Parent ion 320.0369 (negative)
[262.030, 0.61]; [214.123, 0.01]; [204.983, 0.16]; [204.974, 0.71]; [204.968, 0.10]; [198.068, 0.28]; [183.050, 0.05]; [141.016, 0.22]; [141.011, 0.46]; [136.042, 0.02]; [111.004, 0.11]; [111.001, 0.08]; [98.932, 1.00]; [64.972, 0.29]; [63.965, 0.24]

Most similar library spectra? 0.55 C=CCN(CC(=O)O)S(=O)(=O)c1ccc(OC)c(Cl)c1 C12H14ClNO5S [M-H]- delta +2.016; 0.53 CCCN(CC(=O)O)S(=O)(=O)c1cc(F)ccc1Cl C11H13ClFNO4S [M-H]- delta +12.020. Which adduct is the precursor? [M-H]-. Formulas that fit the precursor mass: C12H16ClNO5S (+1.3 ppm), C6H11F4N7S2 (-3.7 ppm), C11H17ClN3O2PS (-8.1 ppm); 83 CHNOPSFCl formulas within 10 ppm. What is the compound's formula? C12H16ClNO5S. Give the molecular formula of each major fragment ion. 262.030 C10H13ClNO3S-; 204.974 C7H6ClO3S-; 141.011 C7H6ClO-; 111.001 C6H4Cl-; 64.972 HO2S-. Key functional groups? carboxylic acid; methoxy; sulfonamide; benzene ring; aryl chloride. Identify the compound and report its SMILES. CCCN(CC(=O)O)S(=O)(=O)c1cc(OC)ccc1Cl. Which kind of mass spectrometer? Bruker timsTOF Pro 2. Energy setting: 40 eV. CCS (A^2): 166.6.
